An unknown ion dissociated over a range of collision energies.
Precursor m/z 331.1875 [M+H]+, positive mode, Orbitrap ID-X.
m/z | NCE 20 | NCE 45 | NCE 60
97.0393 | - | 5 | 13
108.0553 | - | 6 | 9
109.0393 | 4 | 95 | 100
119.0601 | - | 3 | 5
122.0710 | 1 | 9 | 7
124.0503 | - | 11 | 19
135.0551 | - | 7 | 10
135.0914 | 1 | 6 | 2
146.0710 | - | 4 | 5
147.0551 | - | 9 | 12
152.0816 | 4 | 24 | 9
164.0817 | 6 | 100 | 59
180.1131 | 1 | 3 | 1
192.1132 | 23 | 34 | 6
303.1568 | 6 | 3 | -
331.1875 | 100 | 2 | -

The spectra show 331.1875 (C16H23N6O2+) as the strongest signal at low energy, with 109.0393 (C5H5N2O+) taking its place at high energy.
fragments: 192.1132 C10H14N3O+; 164.0817 C8H10N3O+; 152.0816 C7H10N3O+; 147.0551 C8H7N2O+; 124.0503 C5H6N3O+; 109.0393 C5H5N2O+; 97.0393 C4H5N2O+
formula: C16H22N6O2
smiles: n1(C)nccc1C(=O)N(C)C1CCN(c2nccnc2OCC)C1
name: N~5~-[1-(3-ETHOXY-2-PYRAZINYL)TETRAHYDRO-1H-PYRROL-3-YL]-N~5~,1-DIMETHYL-1H-PYRAZOLE-5-CARBOXAMIDE
